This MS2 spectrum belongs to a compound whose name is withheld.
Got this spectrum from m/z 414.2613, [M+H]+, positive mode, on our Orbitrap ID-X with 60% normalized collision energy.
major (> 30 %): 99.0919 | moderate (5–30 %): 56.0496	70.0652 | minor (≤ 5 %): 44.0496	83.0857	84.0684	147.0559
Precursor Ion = C21H32N7O2+
Fragments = 99.0919 C5H11N2+, 70.0652 C4H8N+, 56.0496 C3H6N+
Formula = C21H31N7O2
Rdbe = 10
Smiles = CCOc1ccc(-n2nnnc2CN2CCN(C(=O)NC3CCCCC3)CC2)cc1
